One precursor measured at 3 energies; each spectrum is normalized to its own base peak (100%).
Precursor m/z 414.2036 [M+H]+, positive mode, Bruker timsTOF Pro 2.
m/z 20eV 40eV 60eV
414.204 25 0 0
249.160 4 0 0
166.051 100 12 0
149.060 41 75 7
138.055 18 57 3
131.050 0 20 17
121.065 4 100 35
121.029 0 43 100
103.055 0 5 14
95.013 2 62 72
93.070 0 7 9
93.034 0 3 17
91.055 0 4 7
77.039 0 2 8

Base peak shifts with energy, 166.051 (C8H8NO3+) first, then 121.029 (C7H5O2+) at the top of the ramp.
1. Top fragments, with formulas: 166.051 C8H8NO3+, 149.060 C9H9O2+, 138.055 C7H8NO2+, 131.050 C9H7O+, 121.065 C8H9O+, 121.029 C7H5O2+, 103.055 C8H7+, 95.013 C5H3O2+
2. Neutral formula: C22H27N3O5
3. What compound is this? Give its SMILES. CCOc1ccccc1C(=O)N1CCC(NC(=O)CN(C)C(=O)c2ccco2)CC1
